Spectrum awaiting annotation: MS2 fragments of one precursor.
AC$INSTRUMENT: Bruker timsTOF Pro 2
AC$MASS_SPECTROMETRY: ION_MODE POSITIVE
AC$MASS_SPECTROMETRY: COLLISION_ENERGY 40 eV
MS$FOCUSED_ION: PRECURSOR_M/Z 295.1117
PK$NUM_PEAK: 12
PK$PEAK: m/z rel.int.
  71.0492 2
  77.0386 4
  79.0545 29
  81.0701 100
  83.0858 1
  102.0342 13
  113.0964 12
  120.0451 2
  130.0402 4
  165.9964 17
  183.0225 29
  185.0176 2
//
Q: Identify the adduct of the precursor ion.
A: [M+H]+
Q: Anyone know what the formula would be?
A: C14H18N2O3S
Q: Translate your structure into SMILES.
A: COC1CCCCC1NS(=O)(=O)c1ccccc1C#N
Q: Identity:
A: 2-cyano-N-(2-methoxycyclohexyl)benzene-1-sulfonamide
